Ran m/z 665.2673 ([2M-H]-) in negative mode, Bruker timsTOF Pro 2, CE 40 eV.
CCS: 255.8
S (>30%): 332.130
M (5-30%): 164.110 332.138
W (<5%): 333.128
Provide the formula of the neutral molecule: C18H20FNO4. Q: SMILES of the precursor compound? C12(C(=O)N3CCOc4cccc(F)c4C3)CCC(C(=O)O)(CC1)C2.
